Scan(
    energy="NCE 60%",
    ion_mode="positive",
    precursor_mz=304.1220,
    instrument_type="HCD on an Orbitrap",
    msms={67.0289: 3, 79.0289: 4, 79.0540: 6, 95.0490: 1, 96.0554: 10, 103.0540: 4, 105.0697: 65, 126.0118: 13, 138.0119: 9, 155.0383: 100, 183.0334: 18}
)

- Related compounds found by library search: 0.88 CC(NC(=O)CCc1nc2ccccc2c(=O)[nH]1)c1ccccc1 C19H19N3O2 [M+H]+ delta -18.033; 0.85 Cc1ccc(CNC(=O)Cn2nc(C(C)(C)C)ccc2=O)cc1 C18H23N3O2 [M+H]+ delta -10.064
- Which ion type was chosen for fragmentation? [M+H]+
- What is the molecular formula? C14H17N5OS
- Interpreted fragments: 183.0334 C6H7N4OS+, 155.0383 C5H7N4S+, 126.0118 C4H4N3S+, 105.0697 C8H9+, 96.0554 C4H6N3+
- Substructures: amide; thioether; benzene ring; pyrimidine
- Elucidated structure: c1ccccc1C(C)NC(=O)CSc1nc(N)cc(N)n1
